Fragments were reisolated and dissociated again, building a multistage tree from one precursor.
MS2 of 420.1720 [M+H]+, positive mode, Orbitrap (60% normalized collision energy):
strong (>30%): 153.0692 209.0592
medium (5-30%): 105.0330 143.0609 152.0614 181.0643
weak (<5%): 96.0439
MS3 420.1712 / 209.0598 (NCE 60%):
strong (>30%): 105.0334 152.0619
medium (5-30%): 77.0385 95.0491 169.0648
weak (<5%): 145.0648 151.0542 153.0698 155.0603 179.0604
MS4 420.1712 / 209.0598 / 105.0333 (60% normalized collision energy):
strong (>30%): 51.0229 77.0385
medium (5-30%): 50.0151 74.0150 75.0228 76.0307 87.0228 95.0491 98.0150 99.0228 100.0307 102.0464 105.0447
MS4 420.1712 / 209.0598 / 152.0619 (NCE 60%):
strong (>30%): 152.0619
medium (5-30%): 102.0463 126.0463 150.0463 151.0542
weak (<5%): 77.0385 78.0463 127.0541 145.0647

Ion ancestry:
C24H23FN3O3+, minus C10H14FN3O gives C14H9O2+, minus C7H4O gives C7H5O+
C24H23FN3O3+, minus C10H14FN3O gives C14H9O2+, minus C2HO2 gives C12H8+
Q: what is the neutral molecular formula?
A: C24H22FN3O3
Q: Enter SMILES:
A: CCc1ncnc(OC2CCN(C(=O)c3ccccc3C(=O)c3ccccc3)C2)c1F
